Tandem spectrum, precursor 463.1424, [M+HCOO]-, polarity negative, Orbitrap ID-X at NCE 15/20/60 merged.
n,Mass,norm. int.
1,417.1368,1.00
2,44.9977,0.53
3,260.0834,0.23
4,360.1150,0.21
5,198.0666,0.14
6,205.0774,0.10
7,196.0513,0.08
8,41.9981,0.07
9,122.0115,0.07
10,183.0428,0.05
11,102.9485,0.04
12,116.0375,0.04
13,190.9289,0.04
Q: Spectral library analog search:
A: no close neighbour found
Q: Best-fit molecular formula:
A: C23H19FN4O3
Q: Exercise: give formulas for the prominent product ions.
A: 417.1368 C23H18FN4O3-; 360.1150 C21H15FN3O2-; 198.0666 C11H8N3O-; 196.0513 C11H6N3O-; 41.9981 CNO-
Q: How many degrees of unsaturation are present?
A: 16
Q: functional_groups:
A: amide, lactam, benzene ring, aryl fluoride, alkyne
Q: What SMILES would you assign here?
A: C#CCNC(=O)c1cccc(-c2noc(C3CC(=O)N(C)C3c3ccc(F)cc3)n2)c1
